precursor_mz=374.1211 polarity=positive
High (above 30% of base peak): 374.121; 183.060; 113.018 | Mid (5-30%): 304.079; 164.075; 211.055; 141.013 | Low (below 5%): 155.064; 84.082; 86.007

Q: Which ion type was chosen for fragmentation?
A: [M+H]+
Q: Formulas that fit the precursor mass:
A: C15H23N3O4S2 (+2.2 ppm), C16H24NO5PS (+6.8 ppm), C15H26ClF2NOS2 (+6.9 ppm), C16H19F3N3O2P (-7.7 ppm), C9H18F6N5O2P (+9.6 ppm); 112 CHNOPSFCl formulas within 10 ppm
Q: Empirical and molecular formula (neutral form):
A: C15H23N3O4S2
Q: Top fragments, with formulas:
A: 304.079 C11H18N3O3S2+; 211.055 C9H11N2O2S+; 183.060 C8H11N2OS+; 164.075 C6H14NO2S+; 113.018 C4H5N2S+
Q: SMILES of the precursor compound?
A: CCN(C(=O)Cc1csc(NC(=O)C(C)C)n1)C1CCS(=O)(=O)C1
Q: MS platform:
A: Bruker timsTOF Pro 2
Q: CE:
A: stepped 20/40/60 eV
Q: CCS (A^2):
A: 181.9
